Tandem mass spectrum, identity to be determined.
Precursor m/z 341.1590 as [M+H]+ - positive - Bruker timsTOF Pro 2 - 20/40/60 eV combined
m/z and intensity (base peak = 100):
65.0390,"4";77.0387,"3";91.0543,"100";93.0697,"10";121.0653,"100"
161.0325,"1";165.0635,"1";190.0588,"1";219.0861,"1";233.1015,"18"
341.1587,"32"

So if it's [M+H]+, the molecule itself is 341.1590 - 1.0073 = 340.1517 Da.
Accurate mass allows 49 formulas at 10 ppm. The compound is C16H19F3N4O (+1.8 ppm, 8 rings plus double bonds).
Annotated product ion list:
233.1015 C9H12F3N4+, loss of C7H8O
121.0653 C8H9O+, loss of C8H11F3N4
93.0697 C7H9+, loss of C9H11F3N4O
91.0543 C7H7+, loss of C9H13F3N4O; benzyl/tropylium
65.0390 C5H5+, loss of C11H15F3N4O
The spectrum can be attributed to N2-[(2-methoxyphenyl)methyl]-N2,N4,N4-trimethyl-6-(trifluoromethyl)pyrimidine-2,4-diamine, C16H19F3N4O, COc1ccccc1CN(C)c1nc(N(C)C)cc(C(F)(F)F)n1.
